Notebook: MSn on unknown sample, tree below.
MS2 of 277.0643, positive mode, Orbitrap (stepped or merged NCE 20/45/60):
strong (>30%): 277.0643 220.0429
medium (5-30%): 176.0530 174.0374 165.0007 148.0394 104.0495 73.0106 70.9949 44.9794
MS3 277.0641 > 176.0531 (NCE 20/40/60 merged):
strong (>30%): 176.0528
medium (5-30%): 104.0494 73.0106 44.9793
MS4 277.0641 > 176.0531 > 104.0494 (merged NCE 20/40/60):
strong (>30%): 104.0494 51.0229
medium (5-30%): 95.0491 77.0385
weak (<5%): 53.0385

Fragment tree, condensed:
C13H13N2O3S+ -(C3H3NO3)-> C10H10NS+
Which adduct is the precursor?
[M+H]+
Which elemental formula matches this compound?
C13H12N2O3S
Translate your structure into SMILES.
CNC(=O)c1sc(-c2cccc(C(=O)O)c2)nc1C
